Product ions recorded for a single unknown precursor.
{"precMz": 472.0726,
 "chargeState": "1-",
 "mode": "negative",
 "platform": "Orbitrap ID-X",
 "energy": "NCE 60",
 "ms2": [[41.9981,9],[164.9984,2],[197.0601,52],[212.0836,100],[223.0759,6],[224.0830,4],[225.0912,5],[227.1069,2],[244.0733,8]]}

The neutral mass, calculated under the [M-H]- assumption, is 472.0726 + 1.0073 = 473.0799 Da.
Elemental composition C24H21Cl2NO5 (+0.4 ppm, RDBE 14), picked from 198 formulas within 5 ppm.
Formulas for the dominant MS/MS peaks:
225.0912 C15H13O2-, loss of C9H7Cl2NO3
223.0759 C15H11O2-, loss of C9H9Cl2NO3
197.0601 C13H9O2-, loss of C11H11Cl2NO3
41.9981 CNO-, loss of C23H20Cl2O4; cyanate
Chemical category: Amino acids, peptides, and analogues
Everything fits COc1cccc(OC)c1-c1ccc(CC(NC(=O)c2c(Cl)cccc2Cl)C(=O)O)cc1, a C24H21Cl2NO5 molecule.
